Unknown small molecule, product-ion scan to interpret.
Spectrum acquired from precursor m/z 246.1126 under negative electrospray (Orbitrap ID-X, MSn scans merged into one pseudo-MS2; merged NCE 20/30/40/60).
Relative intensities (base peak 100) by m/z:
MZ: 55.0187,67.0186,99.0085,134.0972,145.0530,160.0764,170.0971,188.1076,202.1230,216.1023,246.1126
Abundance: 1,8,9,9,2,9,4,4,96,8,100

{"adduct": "[M-H]-", "precursor_ion": "C14H16NO3-", "fragments": "216.1023 C13H14NO2-, 202.1230 C13H16NO-, 188.1076 C12H14NO-, 170.0971 C12H12N-, 160.0764 C10H10NO-, 134.0972 C9H12N-, 99.0085 C4H3O3-, 67.0186 C4H3O-", "formula": "C14H17NO3", "groups": "carboxylic acid; lactam; benzene ring", "smiles": "Cc1cc(C)c(N2CC(C(=O)O)CC2=O)c(C)c1"}
